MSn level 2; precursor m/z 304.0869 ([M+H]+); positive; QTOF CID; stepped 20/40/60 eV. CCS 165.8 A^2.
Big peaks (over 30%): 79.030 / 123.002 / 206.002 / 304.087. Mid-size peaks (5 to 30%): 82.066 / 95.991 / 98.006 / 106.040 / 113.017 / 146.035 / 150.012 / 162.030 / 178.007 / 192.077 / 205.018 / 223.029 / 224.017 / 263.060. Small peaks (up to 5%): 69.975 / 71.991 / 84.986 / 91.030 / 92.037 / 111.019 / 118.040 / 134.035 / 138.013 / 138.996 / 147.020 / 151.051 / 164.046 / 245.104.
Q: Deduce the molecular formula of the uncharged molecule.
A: C13H13N5O2S
Q: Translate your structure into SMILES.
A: CCC(CC#N)NC(=O)c1coc(Sc2ncccn2)n1
